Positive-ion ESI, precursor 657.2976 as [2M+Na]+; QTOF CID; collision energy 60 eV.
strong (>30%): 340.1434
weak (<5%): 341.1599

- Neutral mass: 317.1540
- MolecularFormula: C17H20FN3O2
